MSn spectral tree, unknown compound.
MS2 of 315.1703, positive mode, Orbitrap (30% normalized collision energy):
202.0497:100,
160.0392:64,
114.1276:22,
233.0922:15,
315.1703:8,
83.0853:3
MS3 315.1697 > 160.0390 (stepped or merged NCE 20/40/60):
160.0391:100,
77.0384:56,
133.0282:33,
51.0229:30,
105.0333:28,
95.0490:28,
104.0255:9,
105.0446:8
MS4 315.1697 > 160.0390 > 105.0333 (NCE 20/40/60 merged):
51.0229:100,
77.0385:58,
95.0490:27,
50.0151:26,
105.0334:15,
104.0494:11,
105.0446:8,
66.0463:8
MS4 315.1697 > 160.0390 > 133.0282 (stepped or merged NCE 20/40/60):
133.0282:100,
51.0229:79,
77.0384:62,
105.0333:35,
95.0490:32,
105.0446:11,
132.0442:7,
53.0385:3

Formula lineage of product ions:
C18H23N2O3+ -(C9H17NO)-> C9H6NO2+ -(C2HNO)-> C7H5O+
C18H23N2O3+ -(C9H17NO)-> C9H6NO2+ -(CHN)-> C8H5O2+
- Fragmented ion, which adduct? [M+H]+
- From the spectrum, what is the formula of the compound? C18H22N2O3
- Enter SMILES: CN(C(=O)CCN1C(=O)c2ccccc2C1=O)C1CCCCC1
